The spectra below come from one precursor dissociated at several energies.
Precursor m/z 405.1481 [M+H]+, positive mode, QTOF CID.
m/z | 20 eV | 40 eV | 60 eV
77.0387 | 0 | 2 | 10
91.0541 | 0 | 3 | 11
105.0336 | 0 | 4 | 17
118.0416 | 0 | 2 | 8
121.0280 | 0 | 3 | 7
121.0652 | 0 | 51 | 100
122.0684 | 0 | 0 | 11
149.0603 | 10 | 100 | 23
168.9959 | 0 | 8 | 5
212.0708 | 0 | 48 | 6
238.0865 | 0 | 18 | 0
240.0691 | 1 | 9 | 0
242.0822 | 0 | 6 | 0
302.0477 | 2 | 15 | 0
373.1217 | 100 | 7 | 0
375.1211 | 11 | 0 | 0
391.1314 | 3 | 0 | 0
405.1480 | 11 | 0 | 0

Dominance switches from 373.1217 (C19H21N2O4S+) to 121.0652 (C8H9O+) across the collision energy range.
Q: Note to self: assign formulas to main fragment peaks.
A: 373.1217 C19H21N2O4S+; 302.0477 C15H12NO4S+; 238.0865 C15H12NO2+; 149.0603 C9H9O2+; 121.0652 C8H9O+; 105.0336 C7H5O+; 91.0541 C7H7+; 77.0387 C6H5+
Q: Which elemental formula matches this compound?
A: C20H24N2O5S
Q: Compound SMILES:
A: O(C)C(=O)c1ccc(CNC(=O)c2cccc(S(=O)(=O)N(CC)CC)c2)cc1
